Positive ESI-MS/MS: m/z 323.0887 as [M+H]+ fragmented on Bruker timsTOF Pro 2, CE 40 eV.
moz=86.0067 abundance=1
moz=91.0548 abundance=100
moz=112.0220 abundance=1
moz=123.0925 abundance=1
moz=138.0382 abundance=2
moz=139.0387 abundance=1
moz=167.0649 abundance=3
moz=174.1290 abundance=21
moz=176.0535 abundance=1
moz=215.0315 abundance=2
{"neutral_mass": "322.0810", "candidate_formulas": "C23H14S (-0.6 ppm), C15H18N2O2S2 (+1.4 ppm), C13H20FO4PS (+3.2 ppm), C10H19ClN6S2 (+4.1 ppm); 84 CHNOPSFCl formulas within 10 ppm", "formula": "C15H18N2O2S2", "diagnostic_ions": "91.0548 = benzyl/tropylium", "smiles": "O=S(=O)(Cc1ccccc1)N1CCCCC1c1nccs1", "name": "1-phenylmethanesulfonyl-2-(1,3-thiazol-2-yl)piperidine"}
